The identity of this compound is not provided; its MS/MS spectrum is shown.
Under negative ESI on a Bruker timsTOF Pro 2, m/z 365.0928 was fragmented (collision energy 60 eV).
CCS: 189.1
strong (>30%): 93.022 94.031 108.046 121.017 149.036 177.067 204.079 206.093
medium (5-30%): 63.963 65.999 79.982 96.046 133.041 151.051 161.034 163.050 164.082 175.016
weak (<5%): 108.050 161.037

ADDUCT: [M-H]-
FORMULA: C15H18N4O5S
NAME: 5-{4-[(3,5-dimethyl-1,2-oxazol-4-yl)sulfonyl]piperazine-1-carbonyl}pyridin-2-ol
SMILES: c1nc(O)ccc1C(=O)N1CCN(S(=O)(=O)c2c(C)noc2C)CC1
